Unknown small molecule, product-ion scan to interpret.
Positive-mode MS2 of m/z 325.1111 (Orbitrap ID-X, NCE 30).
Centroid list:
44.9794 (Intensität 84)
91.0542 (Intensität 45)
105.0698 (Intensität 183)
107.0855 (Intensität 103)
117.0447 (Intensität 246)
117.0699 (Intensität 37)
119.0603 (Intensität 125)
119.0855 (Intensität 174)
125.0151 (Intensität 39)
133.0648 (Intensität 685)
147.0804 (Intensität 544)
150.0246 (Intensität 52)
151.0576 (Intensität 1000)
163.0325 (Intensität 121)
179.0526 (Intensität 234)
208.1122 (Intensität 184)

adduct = [M+H]+
neutral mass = 324.1045
precursor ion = C17H17N4OS+
fragments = 179.0526 C10H11OS+; 151.0576 C9H11S+; 147.0804 C10H11O+; 133.0648 C9H9O+; 105.0698 C8H9+
formula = C17H16N4OS
rdbe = 12
smiles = Cc1ccc(C)c(C(=O)CSc2nnnn2-c2ccccc2)c1
name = 1-(2,5-dimethylphenyl)-2-[(1-phenyl-1H-tetraazol-5-yl)sulfanyl]ethanone
